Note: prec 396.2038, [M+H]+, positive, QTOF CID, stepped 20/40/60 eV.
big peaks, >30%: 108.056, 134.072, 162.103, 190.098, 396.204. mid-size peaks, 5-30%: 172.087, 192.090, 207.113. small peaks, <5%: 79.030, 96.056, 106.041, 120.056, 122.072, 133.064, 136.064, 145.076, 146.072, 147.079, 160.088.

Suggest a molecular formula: C21H25N5O3. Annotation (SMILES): COc1ccc(NC(=O)C2CCN(c3ncccn3)CC2)cc1N1CCCC1=O.
